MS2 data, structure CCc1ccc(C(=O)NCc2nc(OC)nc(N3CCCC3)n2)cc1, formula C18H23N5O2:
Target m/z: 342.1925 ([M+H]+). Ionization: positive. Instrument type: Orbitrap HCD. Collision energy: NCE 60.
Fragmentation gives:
**faint, 0-5%** 69.0443 103.0538 110.0967 136.0865
**moderate, 5-30%** 58.0652 79.0538 105.0695 111.0912 123.0800 133.0756
**intense, 30-100%** 133.0643
